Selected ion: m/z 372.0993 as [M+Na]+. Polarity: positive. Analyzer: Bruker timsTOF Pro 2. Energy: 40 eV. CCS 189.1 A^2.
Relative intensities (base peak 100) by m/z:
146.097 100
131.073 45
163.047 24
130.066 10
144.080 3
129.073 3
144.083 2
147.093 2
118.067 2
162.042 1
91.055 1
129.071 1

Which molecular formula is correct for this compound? C16H19N3O4S
Report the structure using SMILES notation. Cc1ccc2c(c1)CCCN2S(=O)(=O)c1[nH]ncc1C(=O)OCC
Which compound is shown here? ethyl 5-[(6-methyl-1,2,3,4-tetrahydroquinolin-1-yl)sulfonyl]-1H-pyrazole-4-carboxylate
